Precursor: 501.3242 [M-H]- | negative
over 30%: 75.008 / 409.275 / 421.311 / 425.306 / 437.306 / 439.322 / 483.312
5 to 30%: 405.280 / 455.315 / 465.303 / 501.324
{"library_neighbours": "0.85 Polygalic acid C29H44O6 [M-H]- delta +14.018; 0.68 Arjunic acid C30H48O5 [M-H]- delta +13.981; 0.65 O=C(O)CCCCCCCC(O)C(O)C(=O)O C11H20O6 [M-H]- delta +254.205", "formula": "C30H46O6", "groups": "carboxylic acid, alcohol", "name": "Medicagenic acid", "smiles": "CC1(C)CCC2(C(=O)O)CCC3(C)C(=CCC4C5(C)CC(O)C(O)C(C)(C(=O)O)C5CCC43C)C2C1", "instrument": "Orbitrap ID-X", "collision_energy": "NCE 60%"}
